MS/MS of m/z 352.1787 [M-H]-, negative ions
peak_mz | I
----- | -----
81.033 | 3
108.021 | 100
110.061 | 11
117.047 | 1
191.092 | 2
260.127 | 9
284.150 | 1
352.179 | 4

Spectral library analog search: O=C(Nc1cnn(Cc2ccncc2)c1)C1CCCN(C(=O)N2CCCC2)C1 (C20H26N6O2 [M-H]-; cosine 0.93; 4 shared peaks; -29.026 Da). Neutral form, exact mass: 353.1852. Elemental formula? C19H23N5O2. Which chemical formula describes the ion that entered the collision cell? C19H22N5O2-. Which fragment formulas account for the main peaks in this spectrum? 260.127 C13H16N4O2-; 110.061 C6H8NO-; 108.021 C4H2N3O-; 81.033 C5H5O-. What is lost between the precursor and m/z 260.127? C6H6N. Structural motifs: amide, pyridine, piperidine, pyrazole. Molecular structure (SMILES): n1cc(NC(=O)C2CCCN(C(=O)C3CC3)C2)cn1Cc1ccccn1. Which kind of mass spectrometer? Bruker timsTOF Pro 2. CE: 40 eV. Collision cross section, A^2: 195.7.
